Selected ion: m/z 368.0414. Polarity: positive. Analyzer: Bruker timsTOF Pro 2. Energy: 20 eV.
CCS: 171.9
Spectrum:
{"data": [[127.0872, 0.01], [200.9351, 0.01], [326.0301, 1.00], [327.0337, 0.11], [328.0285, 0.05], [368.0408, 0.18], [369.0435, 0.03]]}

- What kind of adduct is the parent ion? [M+H]+
- Neutral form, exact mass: 367.0332
- So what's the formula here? C15H15BrFN3O2
- What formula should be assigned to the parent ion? C15H16BrFN3O2+
- What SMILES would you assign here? CC(=O)N1CCCC(c2noc(-c3ccc(Br)cc3F)n2)C1
